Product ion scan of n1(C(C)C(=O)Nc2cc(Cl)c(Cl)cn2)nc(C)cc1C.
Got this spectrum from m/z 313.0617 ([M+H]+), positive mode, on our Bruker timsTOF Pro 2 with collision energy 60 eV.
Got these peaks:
80.050; 12% C5H6N+ | 82.065; 19% | 97.076; 16% C5H9N2+
109.979; 20% C5HClN+ | 123.092; 100% C7H11N2+ | 145.956; 45% C5H2Cl2N+
153.022; 13% C7H6ClN2+ | 162.983; 19% C5H5Cl2N2+ | 188.998; 20% C7H7Cl2N2+
CCS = 171.0
